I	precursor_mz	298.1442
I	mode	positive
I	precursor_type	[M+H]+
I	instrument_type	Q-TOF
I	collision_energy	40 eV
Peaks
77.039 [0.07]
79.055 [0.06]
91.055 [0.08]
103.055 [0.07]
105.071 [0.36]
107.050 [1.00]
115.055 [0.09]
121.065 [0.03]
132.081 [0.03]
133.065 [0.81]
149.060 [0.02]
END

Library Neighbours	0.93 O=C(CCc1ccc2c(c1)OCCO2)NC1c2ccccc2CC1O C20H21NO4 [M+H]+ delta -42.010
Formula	C18H19NO3
Fragments	133.065 C9H9O+, 107.050 C7H7O+, 105.071 C8H9+
Smiles	O=C(CCc1ccc(O)cc1)NC1c2ccccc2CC1O
